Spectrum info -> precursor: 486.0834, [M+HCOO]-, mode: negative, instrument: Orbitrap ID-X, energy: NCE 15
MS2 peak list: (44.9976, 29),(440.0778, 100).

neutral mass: 441.0851
formula: C18H23N3O4S3
precursor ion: C19H24N3O6S3-
name: 1-{[4-(DIMETHYLCARBAMOYL)THIOPHEN-2-YL]SULFONYL}-N-[(THIOPHEN-2-YL)METHYL]PIPERIDINE-4-CARBOXAMIDE
smiles: CN(C)C(=O)c1csc(S(=O)(=O)N2CCC(C(=O)NCc3cccs3)CC2)c1
